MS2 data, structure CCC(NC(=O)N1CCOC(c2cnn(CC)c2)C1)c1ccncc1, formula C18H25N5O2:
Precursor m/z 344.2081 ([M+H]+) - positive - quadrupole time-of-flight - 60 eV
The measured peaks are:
m/z: 79.0424,106.0531,109.0767,120.0815,134.0481,135.0917,137.0953,163.0873
intensity: 0.92,0.82,0.06,0.10,1.00,0.09,0.08,0.48
assignment: C5H5N+,C6H6N2+,C6H9N2+,C8H10N+,-,C8H11N2+,-,C9H11N2O+
